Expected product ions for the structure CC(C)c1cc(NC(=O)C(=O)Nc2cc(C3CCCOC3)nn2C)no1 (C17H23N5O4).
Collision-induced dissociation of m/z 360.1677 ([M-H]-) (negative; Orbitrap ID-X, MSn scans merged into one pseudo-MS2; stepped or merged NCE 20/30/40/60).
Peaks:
289.1668; 100 | 82.0172; 85 = C3H2N2O- | 125.0717; 60 = C6H9N2O- | 110.0611; 54 = C6H8NO- | 360.1678; 44 = C17H22N5O4- | 180.1140; 37 = C9H14N3O- | 205.1093; 29 = C10H13N4O- | 234.1610; 27 | 165.0906; 19 = C8H11N3O- | 41.9982; 15 = CNO-
190.0860; 7 = C9H10N4O- | 67.0063; 7 = C3HNO- | 40.0192; 7 = C2H2N- | 41.0144; 4 = CHN2- | 119.0364; 3 = C5H3N4- | 65.9983; 3 = C3NO- | 178.0983; 3 = C9H12N3O- | 54.0348; 3
